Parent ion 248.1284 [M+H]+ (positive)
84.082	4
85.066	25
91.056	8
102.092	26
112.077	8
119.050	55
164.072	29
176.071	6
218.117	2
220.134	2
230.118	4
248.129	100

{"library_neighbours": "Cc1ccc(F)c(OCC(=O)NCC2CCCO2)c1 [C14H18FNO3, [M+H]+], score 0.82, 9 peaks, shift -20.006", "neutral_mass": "247.1208", "candidate_formulas": "C14H17NO3 (+1.1 ppm), C11H18FNO4 (-3.5 ppm), C7H14FN7O2 (+7.4 ppm), C12H14FN5 (-8.9 ppm); 9 CHNOPSFCl formulas within 10 ppm", "formula": "C14H17NO3", "diagnostic_ions": "91.056 = benzyl/tropylium", "smiles": "O=C(NCC1CCCO1)C1Cc2ccccc2O1", "instrument": "Bruker timsTOF Pro 2", "collision_energy": "20 eV", "ccs": "156.6"}
